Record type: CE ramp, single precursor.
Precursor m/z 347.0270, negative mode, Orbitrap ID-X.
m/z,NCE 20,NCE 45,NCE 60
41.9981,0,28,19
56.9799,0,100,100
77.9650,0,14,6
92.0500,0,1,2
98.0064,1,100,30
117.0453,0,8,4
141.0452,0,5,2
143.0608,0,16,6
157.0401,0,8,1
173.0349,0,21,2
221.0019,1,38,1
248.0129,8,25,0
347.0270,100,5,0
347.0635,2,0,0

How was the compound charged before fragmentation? [M-H]-. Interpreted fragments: 248.0129 C10H6N3O3S-, 98.0064 C4H4NS-, 77.9650 NO2S-, 41.9981 CNO-. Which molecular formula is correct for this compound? C14H12N4O3S2. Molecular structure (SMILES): Cc1ncc(C(=O)NS(=O)(=O)c2cnn(-c3ccccc3)c2)s1.
